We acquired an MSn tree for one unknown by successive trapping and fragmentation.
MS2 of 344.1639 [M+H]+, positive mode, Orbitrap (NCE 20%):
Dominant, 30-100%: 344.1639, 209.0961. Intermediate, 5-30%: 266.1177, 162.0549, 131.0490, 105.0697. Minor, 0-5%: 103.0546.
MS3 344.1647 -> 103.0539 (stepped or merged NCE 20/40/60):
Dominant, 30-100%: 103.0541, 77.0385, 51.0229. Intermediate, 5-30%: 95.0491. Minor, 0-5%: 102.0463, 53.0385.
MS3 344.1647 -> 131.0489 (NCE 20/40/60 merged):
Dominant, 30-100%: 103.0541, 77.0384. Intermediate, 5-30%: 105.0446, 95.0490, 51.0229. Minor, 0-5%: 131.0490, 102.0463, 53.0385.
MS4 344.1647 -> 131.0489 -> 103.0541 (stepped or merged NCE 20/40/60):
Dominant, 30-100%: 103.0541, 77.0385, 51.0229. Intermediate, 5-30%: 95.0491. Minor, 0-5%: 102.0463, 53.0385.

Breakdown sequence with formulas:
C23H22NO2+ -(C15H15NO2)-> C8H7+
C23H22NO2+ -(C14H15NO)-> C9H7O+ -(CO)-> C8H7+
1. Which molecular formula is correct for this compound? C23H21NO2
2. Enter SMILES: CC(=O)c1cccc(NC(=O)c2ccccc2CCc2ccccc2)c1
